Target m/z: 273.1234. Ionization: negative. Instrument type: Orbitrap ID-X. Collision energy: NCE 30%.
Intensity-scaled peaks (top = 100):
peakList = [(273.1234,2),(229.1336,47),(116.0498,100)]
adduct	[M-H]-
neutral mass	274.1317
formula	C15H18N2O3
smiles	CCC(C)C(NC(=O)c1cc2ccccc2[nH]1)C(=O)O
